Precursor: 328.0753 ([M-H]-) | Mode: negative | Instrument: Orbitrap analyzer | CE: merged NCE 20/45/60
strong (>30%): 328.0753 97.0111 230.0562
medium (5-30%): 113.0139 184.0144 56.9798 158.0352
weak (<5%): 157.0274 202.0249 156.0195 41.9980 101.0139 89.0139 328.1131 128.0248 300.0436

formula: C16H15N3O3S
smiles: CCOC(=O)c1cnn2ccc(NC(=O)c3cc(C)cs3)cc12
